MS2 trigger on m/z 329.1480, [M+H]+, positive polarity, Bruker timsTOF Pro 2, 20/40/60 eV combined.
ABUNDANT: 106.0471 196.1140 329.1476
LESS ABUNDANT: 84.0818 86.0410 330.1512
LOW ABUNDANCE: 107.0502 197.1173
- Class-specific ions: 84.0818 = tetrahydropyridinium (piperidine type)
- Give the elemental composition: C16H19F3N2O2
- Unsaturation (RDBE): 7
- What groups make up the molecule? amide; secondary amine; benzene ring; piperidine; pyrrolidine; aryl fluoride
- Candidate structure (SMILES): O=C(C1CC(F)(F)CN1)N1CCC(Oc2cccc(F)c2)CC1
